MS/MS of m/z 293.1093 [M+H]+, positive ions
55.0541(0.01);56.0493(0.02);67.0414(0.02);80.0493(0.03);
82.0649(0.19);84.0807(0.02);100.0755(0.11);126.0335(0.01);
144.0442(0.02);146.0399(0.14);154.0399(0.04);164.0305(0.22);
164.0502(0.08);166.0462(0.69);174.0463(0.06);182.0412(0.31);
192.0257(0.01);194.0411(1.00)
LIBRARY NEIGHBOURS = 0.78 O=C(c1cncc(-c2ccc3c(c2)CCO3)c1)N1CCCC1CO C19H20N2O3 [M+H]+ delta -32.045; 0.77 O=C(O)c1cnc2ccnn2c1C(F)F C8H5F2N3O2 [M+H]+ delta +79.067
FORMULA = C15H14F2N2O2
PRECURSOR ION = C15H15F2N2O2+
FRAGMENTS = 194.0411 C10H6F2NO+, 166.0462 C9H6F2N+, 164.0305 C9H4F2N+, 146.0399 C9H5FN+, 100.0755 C5H10NO+, 82.0649 C5H8N+
GROUPS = amide; alcohol; benzene ring; pyridine; piperidine; aryl fluoride
SMILES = O=C(c1cnc2c(F)ccc(F)c2c1)N1CCCC(O)C1
INSTRUMENT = Orbitrap ID-X
COLLISION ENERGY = 60% (normalized)
